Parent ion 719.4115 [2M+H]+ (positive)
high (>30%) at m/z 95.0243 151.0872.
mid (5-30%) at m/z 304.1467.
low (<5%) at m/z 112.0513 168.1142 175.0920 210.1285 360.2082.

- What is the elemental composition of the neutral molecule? C20H26FN3O2
- Precursor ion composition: C40H53F2N6O4+
- Unsaturation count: 9
- Identify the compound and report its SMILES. CC(C)(C)n1cc(C(=O)NCC2(c3ccc(F)cc3)CCOCC2)cn1
- Instrument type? Bruker timsTOF Pro 2
- Collision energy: 60 eV
- CCS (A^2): 273.9
